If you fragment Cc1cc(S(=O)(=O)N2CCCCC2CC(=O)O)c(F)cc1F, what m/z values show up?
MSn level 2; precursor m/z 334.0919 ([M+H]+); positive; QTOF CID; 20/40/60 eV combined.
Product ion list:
strong (>30%): 127.0358 190.9986 274.0707
medium (5-30%): 115.0361 143.0316
weak (<5%): 84.0814 95.0292 155.0415 192.9975 276.0636
